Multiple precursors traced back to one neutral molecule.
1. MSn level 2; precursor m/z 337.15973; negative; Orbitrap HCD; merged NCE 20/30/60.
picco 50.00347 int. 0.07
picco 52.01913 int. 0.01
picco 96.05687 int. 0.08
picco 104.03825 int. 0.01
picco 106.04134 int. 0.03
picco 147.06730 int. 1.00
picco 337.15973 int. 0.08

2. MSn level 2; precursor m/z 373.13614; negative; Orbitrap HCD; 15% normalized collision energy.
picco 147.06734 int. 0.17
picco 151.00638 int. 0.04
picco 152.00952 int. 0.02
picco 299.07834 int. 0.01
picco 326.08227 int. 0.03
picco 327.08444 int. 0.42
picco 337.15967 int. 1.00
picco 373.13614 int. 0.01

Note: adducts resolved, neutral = 338.1670 from 337.15973 as [M-H]-; 338.1667 from 373.13614 as [M+Cl]-.
1. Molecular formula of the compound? C15H20F2N6O
2. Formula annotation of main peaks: from the [M-H]- precursor, 147.06730 C7H7N4-, 50.00347 C3N-
3. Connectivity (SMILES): Cc1cc2nccc(NC(=O)NC3CCN(CC(F)F)CC3)n2n1
